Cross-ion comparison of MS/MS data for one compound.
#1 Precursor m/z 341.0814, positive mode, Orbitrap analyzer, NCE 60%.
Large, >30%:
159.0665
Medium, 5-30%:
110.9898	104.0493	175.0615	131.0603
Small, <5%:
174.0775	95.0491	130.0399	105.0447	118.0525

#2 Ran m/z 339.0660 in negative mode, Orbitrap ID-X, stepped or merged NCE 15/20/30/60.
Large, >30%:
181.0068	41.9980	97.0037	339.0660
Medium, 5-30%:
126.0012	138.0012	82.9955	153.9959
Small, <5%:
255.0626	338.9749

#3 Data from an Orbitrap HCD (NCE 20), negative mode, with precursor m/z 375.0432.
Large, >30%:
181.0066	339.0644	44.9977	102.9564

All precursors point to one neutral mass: 340.0741 from 341.0814 as [M+H]+; 340.0733 from 339.0660 as [M-H]-; 340.0738 from 375.0432 as [M+Cl]-.
Suggest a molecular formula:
C15H12N6O2S
Dominant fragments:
from the [M+H]+ precursor, 174.0775 C8H8N5+; 110.9898 C5H3OS+
Tentative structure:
Cn1nnc2ccc(-c3noc(CNC(=O)c4cccs4)n3)cc21
Which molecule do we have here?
N-{[3-(1-methyl-1H-1,2,3-benzotriazol-6-yl)-1,2,4-oxadiazol-5-yl]methyl}thiophene-2-carboxamide
